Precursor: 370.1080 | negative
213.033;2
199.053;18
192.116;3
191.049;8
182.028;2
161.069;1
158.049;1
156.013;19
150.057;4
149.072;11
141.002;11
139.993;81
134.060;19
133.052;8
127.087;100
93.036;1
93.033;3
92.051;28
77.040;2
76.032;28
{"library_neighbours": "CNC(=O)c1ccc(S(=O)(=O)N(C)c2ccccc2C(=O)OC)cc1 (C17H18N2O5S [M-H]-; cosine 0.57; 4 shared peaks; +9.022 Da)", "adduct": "[M+HCOO]-", "neutral_mass": "325.1096", "formula": "C14H19N3O4S", "groups": "amide, lactam, sulfonamide, benzene ring", "smiles": "CNC(=O)c1ccc(S(=O)(=O)N2CCNC(=O)CC2C)cc1", "instrument": "Bruker timsTOF Pro 2", "collision_energy": "60 eV", "ccs": "243.2"}
